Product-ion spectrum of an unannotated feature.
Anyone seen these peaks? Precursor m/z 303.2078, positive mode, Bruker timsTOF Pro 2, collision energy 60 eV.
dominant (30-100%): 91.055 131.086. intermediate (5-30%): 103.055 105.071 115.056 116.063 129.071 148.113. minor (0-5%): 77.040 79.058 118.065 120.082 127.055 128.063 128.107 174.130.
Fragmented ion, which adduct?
[M+H]+
Molecular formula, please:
C18H26N2O2
What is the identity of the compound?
2,2-dimethyl-N-[1-oxo-1-(3-phenylpyrrolidin-1-yl)propan-2-yl]propanamide
Can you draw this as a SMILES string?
CC(NC(=O)C(C)(C)C)C(=O)N1CCC(c2ccccc2)C1
